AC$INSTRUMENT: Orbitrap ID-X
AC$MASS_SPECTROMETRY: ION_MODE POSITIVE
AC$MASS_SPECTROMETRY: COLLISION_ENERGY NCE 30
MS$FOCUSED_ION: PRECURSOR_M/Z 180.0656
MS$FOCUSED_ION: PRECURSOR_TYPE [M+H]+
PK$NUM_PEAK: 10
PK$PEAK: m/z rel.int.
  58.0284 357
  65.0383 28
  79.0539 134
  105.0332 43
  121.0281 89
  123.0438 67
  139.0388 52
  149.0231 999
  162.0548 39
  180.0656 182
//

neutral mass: 179.0582
precursor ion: C9H10NO3+
neutral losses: H2O (water) to 162.0548, CH5N (methylamine) to 149.0231
formula: C9H9NO3
groups: carboxylic acid; amide; benzene ring
smiles: O=C(O)c1cccc(C(=O)NC)c1
name: 3-(methylcarbamoyl)benzoic Acid
